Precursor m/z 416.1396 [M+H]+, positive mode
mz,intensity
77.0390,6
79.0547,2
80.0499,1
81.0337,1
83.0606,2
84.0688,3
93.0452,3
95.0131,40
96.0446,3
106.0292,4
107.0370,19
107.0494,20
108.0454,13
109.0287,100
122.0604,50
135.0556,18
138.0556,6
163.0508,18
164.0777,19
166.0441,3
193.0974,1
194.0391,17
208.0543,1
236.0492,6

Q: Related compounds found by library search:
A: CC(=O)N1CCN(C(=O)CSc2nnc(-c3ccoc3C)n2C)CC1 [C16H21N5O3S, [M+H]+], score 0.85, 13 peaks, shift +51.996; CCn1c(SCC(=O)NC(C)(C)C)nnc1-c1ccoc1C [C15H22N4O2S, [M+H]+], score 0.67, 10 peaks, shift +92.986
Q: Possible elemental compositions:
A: C19H21N5O4S (+2.2 ppm), C14H24F6NO4P (-5.8 ppm), C22H23FNO4P (-6.1 ppm), C9H22ClF4N9OS (+7.4 ppm); 171 CHNOPSFCl formulas within 10 ppm
Q: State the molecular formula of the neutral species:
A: C19H21N5O4S
Q: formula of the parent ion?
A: C19H22N5O4S+
Q: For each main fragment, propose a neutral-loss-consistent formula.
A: 194.0391 C8H8N3OS+; 163.0508 C8H7N2O2+; 138.0556 C7H8NO2+; 135.0556 C7H7N2O+; 122.0604 C7H8NO+; 109.0287 C6H5O2+; 108.0454 C6H6NO+; 95.0131 C5H3O2+
Q: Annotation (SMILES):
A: Cc1occc1-c1nnc(SCC(=O)N2CCN(C(=O)c3ccco3)CC2)n1C
Q: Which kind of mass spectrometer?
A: Bruker timsTOF Pro 2
Q: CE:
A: 60 eV
Q: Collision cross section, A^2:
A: 186.5
